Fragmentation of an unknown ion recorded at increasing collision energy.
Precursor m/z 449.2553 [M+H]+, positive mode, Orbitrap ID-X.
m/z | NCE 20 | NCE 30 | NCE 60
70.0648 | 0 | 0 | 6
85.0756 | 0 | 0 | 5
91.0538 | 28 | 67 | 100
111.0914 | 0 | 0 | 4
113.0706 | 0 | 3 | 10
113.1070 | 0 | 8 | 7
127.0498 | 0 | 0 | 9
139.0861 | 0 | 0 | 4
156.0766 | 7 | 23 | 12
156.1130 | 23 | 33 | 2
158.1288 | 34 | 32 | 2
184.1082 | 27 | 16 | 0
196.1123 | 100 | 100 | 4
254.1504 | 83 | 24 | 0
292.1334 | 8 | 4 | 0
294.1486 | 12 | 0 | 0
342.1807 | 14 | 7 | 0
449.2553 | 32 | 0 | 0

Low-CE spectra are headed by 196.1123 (C14H14N+); high-CE spectra are headed by 91.0538 (C7H7+).
fragments	342.1807 C19H24N3O3+, 294.1486 C19H20NO2+, 254.1504 C12H20N3O3+, 196.1123 C14H14N+, 184.1082 C8H14N3O2+, 158.1288 C7H16N3O+, 156.1130 C7H14N3O+, 156.0766 C6H10N3O2+
formula	C26H32N4O3
smiles	NC(=O)CN1CCCN(C(=O)C2CCC(=O)N(Cc3ccccc3)C2c2ccccc2)CC1
